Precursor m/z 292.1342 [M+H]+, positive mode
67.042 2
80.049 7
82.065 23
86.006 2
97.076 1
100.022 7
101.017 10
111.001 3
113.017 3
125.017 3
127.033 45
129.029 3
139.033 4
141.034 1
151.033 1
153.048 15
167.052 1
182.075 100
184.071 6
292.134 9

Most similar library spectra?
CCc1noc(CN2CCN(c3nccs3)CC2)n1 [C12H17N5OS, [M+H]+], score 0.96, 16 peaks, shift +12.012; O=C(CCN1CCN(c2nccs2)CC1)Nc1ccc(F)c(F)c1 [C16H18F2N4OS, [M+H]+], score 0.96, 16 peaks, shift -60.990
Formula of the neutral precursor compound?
C12H17N7S
Structure, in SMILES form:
n1nnc(CN2CCN(c3nccs3)CC2)n1C1CC1
Instrument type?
Bruker timsTOF Pro 2
Which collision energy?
stepped 20/40/60 eV
Collision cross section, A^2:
163.4
